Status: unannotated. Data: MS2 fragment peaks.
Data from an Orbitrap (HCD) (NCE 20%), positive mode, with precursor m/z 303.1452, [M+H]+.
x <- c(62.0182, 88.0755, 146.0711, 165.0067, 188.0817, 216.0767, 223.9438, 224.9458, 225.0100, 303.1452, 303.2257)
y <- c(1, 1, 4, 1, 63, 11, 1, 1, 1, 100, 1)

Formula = C15H18N4O3
Smiles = C(#N)c1ccnc(N2CCOC(C(=O)N3CCOCC3)C2)c1
